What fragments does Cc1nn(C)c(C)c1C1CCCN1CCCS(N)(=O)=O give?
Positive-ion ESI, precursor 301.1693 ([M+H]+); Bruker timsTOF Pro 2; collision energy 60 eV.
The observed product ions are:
{147.092, 100} = C9H11N2+
{123.092, 78} = C7H11N2+
{133.077, 52} = C8H9N2+
{107.073, 35} = C7H9N+
{163.123, 31} = C10H15N2+
{137.107, 30} = C8H13N2+
{106.065, 30} = C7H8N+
{109.076, 21} = C6H9N2+
{94.065, 19} = C6H8N+
{111.092, 18} = C6H11N2+
{82.065, 18} = C5H8N+
{80.049, 18} = C5H6N+
{77.039, 14} = C6H5+
{122.097, 13} = C8H12N+
{121.076, 12} = C7H9N2+
{79.054, 12} = C6H7+
CCS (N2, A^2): 167.0
